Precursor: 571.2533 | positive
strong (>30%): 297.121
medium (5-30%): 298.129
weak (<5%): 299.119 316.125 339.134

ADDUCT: [2M+Na]+
FORMULA: C15H18N2O3
INSTRUMENT: Bruker timsTOF Pro 2
COLLISION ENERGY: 40 eV
CCS: 237.7
